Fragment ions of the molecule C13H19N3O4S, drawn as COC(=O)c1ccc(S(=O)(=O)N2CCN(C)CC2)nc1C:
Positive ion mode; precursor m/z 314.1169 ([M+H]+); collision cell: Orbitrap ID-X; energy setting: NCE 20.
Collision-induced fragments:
high, over 30%	100.0993, 314.1167
mid, 5 to 30%	58.0651, 99.0915, 193.0971
low, up to 5%	152.0705
